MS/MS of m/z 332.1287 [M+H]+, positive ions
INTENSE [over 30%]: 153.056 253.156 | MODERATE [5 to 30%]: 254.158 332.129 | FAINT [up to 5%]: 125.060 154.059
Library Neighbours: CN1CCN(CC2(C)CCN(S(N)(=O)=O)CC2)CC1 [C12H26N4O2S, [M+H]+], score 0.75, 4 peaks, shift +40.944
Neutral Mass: 331.1202
Formula: C13H21N3O5S
Precursor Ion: C13H22N3O5S+
Fragments: 253.156 C13H21N2O3+; 153.056 C8H9O3+
Groups: ester; methoxy; tertiary amine; sulfonamide; furan
Smiles: c1c(CN2CCCN(S(N)(=O)=O)CC2)oc(C(=O)OC)c1C
Instrument: Bruker timsTOF Pro 2
Collision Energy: 20 eV
Ccs: 246.6
